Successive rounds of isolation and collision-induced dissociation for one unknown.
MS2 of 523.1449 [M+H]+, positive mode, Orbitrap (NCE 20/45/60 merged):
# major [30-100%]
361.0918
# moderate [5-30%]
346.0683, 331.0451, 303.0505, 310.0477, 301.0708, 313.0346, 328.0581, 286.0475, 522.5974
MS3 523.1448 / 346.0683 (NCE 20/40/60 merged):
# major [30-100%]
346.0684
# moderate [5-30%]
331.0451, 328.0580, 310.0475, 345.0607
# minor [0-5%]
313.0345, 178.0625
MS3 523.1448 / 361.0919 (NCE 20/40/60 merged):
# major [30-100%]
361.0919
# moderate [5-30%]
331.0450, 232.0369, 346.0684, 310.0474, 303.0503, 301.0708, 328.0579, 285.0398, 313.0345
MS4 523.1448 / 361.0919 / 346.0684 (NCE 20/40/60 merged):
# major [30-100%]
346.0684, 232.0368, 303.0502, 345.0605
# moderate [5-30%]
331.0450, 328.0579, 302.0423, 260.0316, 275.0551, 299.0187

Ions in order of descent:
C24H27O13+, minus C7H13O5 gives C17H14O8+
C24H27O13+, minus C6H10O5 gives C18H17O8+, minus CH3 gives C17H14O8+
Suggest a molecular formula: C24H26O13. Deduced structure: COc1cc(OC)c(-c2coc3cc(OC4OC(CO)C(O)C(O)C4O)c(OC)c(O)c3c2=O)cc1O.
